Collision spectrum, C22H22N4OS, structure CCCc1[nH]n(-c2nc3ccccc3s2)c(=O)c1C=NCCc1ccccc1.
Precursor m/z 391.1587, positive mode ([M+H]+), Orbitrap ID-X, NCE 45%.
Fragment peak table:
m/z 105.0695;17% | 176.0272;7% | 201.0115;27% | 270.0696;100% | 391.1590;28%
